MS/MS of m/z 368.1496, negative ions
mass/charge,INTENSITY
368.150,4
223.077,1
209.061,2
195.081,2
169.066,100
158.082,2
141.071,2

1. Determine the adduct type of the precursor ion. [M-H]-
2. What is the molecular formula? C21H23NO5
3. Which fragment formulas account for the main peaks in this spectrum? 169.066 C12H9O-
4. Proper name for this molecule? 2-(2-{[1,1'-biphenyl]-2-yloxy}-N-(oxan-4-yl)acetamido)acetic acid
5. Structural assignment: c1(OCC(=O)N(CC(=O)O)C2CCOCC2)ccccc1-c1ccccc1
6. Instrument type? Bruker timsTOF Pro 2
7. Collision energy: stepped 20/40/60 eV
8. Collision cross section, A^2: 196.7
